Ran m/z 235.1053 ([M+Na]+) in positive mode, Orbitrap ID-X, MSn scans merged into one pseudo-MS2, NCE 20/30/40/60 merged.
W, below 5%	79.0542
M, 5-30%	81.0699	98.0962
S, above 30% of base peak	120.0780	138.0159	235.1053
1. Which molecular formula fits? C10H16N2O3
2. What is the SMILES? CC(NC(=O)N1CC2CCC1C2)C(=O)O
